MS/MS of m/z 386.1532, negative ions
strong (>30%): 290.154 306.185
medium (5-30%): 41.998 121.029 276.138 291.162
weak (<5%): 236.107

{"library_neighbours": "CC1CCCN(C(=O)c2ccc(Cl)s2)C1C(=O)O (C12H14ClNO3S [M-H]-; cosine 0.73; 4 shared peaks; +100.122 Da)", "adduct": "[M+Cl]-", "neutral_mass": "351.1834", "candidate_formulas": "C13H27FN5O3P (+0.7 ppm), C22H25NO3 (+1.0 ppm), C9H24F3N7O4 (-1.1 ppm), C12H23F2N7O3 (+2.1 ppm), C19H26FNO4 (-2.2 ppm); 19 CHNOPSFCl formulas within 5 ppm", "formula": "C22H25NO3", "precursor_ion": "C22H25ClNO3-", "fragments": "306.185 C21H24NO-, 291.162 C20H21NO-, 236.107 C16H14NO-, 41.998 CNO-", "class": "Benzenoids > Tetralins", "name": "Tamibarotene", "smiles": "CC1(C)CCC(C)(C)c2cc(NC(=O)c3ccc(C(=O)O)cc3)ccc21", "instrument": "Orbitrap ID-X", "collision_energy": "60% (normalized)"}
